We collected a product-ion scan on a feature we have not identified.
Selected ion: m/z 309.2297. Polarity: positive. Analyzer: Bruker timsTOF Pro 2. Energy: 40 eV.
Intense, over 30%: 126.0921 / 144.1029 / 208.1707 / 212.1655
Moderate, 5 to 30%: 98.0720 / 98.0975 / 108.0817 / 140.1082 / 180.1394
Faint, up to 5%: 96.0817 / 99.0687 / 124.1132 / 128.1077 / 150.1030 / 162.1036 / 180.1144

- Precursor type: [M+H]+
- Enter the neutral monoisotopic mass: 308.2212
- Ion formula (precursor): C16H29N4O2+
- What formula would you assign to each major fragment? 208.1707 C13H22NO+, 144.1029 C7H14NO2+, 126.0921 C7H12NO+
- Fragment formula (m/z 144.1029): C7H14NO2+
- Neutral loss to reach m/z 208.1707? C3H7N3O
- Deduce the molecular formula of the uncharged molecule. C16H28N4O2
- DBE: 5
- Which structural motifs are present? alcohol; tertiary amine; piperidine
- In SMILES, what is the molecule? n1ncn(C)c1CC1(O)CCCN(CCOCC2CCC2)C1
